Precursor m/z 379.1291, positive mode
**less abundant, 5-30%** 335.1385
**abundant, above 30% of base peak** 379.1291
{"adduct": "[M+H]+", "formula": "C21H18N2O5", "class": "Alkaloids and derivatives > Camptothecins", "np_class": "Alkaloids / Tryptophan alkaloids / Pyrroloquinoline alkaloids", "smiles": "O(C)c1cccc2nc3c(cc12)Cn1c-3cc2c(c1=O)COC(=O)C2(O)CC", "name": "9-Methoxycamptothecin", "instrument": "Orbitrap ID-X", "collision_energy": "NCE 20"}
